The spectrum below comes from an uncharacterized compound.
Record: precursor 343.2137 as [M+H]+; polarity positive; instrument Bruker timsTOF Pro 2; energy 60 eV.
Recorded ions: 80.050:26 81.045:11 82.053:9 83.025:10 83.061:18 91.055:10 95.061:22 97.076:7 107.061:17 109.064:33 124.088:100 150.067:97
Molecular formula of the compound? C19H26N4O2. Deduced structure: COCCc1cc(NC(=O)NCC2CC(c3ccccc3)C2)n(C)n1.
